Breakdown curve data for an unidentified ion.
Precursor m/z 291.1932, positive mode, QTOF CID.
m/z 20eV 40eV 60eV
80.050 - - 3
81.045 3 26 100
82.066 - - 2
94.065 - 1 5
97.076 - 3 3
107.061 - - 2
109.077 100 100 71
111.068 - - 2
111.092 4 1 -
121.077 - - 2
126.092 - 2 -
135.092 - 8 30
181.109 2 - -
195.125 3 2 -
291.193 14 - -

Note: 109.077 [C6H9N2+] is the top peak at low CE, replaced by 81.045 [C4H5N2+] once the energy is high.
1. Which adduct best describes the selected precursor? [M+H]+
2. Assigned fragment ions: 135.092 C8H11N2+, 109.077 C6H9N2+, 81.045 C4H5N2+
3. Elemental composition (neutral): C14H22N6O
4. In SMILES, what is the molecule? CCn1cncc1CN1CC(OC)C(c2cn(C)nn2)C1
